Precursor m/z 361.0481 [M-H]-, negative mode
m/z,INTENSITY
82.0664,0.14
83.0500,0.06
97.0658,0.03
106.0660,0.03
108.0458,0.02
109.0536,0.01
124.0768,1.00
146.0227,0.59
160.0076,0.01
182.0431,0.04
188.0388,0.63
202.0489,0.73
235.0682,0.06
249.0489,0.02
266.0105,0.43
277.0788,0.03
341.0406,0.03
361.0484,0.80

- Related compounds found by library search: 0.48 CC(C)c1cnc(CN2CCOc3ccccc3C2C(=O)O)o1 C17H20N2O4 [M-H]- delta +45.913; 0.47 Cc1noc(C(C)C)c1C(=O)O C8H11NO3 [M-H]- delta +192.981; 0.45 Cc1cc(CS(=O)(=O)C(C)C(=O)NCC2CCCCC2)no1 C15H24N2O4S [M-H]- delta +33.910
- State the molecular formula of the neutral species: C14H13F3N2O4S
- Give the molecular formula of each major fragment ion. 266.0105 C9H7F3NO3S-; 202.0489 C9H7F3NO-; 188.0388 C7H10NO3S-; 146.0227 C6H3F3N-
- Please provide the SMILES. Cc1cc(CS(=O)(=O)C(C)C(=O)Nc2ccc(F)c(F)c2F)no1
- Instrument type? Bruker timsTOF Pro 2
- CE: 20 eV
- Collision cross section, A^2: 173.6
